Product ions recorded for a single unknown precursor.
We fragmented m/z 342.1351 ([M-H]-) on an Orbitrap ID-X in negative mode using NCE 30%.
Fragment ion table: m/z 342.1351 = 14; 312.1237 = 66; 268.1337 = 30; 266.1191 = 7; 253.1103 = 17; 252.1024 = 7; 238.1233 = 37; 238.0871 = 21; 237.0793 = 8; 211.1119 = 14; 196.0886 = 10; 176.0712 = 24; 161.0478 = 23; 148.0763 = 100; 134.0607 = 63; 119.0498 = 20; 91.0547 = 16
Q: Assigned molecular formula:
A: C19H21NO5
Q: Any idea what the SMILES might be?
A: COc1ccc(C(CO)N(C)C(=O)c2cc(C(=O)O)ccc2C)cc1
